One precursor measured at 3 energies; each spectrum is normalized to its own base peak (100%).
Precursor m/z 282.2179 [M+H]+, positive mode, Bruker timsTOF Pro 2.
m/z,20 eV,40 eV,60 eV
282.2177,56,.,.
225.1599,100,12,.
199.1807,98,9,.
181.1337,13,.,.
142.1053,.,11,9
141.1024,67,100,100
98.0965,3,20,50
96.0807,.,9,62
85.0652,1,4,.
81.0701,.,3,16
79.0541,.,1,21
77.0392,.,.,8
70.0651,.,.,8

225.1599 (C12H21N2O2+) rules the low-energy spectrum, and 141.1024 (C7H13N2O+) rules the high-energy one.
formula: C15H27N3O2
smiles: C=CCNC(=O)N1CCCC(CNC(=O)C(C)(C)C)C1
